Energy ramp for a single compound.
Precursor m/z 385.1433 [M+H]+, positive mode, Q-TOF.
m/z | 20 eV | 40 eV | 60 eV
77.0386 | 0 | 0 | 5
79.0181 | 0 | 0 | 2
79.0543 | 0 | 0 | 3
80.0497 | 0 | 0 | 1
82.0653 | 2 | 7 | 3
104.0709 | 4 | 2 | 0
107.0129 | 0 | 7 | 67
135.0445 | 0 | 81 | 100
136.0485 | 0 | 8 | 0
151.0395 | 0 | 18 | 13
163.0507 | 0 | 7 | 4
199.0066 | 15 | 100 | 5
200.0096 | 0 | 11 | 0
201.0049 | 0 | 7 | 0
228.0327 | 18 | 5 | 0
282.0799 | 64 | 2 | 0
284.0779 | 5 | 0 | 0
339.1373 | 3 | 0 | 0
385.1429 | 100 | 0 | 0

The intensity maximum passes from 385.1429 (C17H25N2O6S+) at low energy to 135.0445 (C8H7O2+) at high energy.
Fragments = 282.0799 C13H16NO4S+; 228.0327 C9H10NO4S+; 199.0066 C8H7O4S+; 135.0445 C8H7O2+; 107.0129 C6H3O2+
Formula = C17H24N2O6S
Smiles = CCN(CC(=O)O)C1CCN(S(=O)(=O)c2ccc3c(c2)OCCO3)CC1
